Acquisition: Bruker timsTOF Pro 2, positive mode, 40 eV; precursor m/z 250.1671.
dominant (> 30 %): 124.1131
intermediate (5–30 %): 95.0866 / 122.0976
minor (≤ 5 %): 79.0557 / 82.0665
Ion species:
[M+H]+
neutral_monoisotopic_mass:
249.1590
Possible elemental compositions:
C9H20FN5O2 (-1.1 ppm), C12H19N5O (+3.5 ppm), C11H24ClN3O (-3.9 ppm); 6 CHNOPSFCl formulas within 10 ppm
What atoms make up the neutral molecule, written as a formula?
C12H19N5O
How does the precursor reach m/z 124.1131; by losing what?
C4H6N4O
Rings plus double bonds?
6
Which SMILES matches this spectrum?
[nH]1cc(CNC(=O)C23CCCCC2NCC3)nn1
Name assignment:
rac-(3aR,7aS)-N-[(1H-1,2,3-triazol-4-yl)methyl]-octahydro-1H-indole-3a-carboxamide
